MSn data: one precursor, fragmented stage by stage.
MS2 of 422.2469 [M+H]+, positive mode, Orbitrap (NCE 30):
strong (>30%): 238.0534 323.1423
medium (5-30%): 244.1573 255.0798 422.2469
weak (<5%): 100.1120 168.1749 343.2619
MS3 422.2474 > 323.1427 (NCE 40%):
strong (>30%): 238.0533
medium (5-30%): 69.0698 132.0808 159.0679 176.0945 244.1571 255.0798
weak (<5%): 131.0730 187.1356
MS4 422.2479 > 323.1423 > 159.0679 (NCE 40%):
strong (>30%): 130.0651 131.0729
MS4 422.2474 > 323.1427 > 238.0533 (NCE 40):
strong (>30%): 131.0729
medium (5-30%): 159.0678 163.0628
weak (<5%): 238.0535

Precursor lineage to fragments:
C22H36N3O3S+ -(C6H13N)-> C16H23N2O3S+ -(C6H14NO2S)-> C10H9NO+
C22H36N3O3S+ -(C6H13N)-> C16H23N2O3S+ -(C5H11N)-> C11H12NO3S+
Question: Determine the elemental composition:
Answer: C22H35N3O3S
Question: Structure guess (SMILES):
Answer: c12cc(C(=O)NCC(C(C)C)N3CCC(C)CC3)ccc1N(S(C)(=O)=O)CCC2
